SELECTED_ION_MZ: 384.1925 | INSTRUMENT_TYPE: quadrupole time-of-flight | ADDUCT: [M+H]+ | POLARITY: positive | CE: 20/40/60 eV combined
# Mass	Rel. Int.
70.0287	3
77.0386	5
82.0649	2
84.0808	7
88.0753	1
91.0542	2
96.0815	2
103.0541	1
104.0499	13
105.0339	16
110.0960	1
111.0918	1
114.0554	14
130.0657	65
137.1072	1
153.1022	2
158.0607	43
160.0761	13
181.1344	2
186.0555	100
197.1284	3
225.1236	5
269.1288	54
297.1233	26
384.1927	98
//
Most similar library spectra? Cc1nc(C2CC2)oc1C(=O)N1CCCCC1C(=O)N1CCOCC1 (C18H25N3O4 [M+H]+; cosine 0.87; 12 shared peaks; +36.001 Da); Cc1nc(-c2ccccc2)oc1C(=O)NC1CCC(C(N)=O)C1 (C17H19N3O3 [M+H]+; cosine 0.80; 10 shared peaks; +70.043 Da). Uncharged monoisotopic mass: 383.1845. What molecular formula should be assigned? C21H25N3O4. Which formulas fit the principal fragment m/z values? 269.1288 C16H17N2O2+, 186.0555 C11H8NO2+, 130.0657 C9H8N+. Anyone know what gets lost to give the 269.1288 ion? C5H9NO2. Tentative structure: Cc1nc(-c2ccccc2)oc1C(=O)N1CCCCC1C(=O)N1CCOCC1. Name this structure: 4-[1-(4-methyl-2-phenyl-1,3-oxazole-5-carbonyl)piperidine-2-carbonyl]morpholine.
